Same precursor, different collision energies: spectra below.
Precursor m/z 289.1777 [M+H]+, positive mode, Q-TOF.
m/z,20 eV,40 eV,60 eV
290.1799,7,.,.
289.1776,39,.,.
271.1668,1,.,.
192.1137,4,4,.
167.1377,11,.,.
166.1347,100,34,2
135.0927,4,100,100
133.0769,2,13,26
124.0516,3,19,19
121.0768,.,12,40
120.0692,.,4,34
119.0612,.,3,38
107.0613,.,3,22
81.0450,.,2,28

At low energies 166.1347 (C9H16N3+) dominates the spectrum; 135.0927 (C8H11N2+) does so at high energies.
Q: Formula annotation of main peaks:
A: 166.1347 C9H16N3+, 135.0927 C8H11N2+, 133.0769 C8H9N2+, 124.0516 C5H6N3O+, 121.0768 C7H9N2+, 120.0692 C7H8N2+, 119.0612 C7H7N2+, 107.0613 C6H7N2+
Q: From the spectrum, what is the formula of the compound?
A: C14H20N6O
Q: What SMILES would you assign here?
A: CN(CC1CCn2ccnc2C1)C(=O)Nc1ccn(C)n1
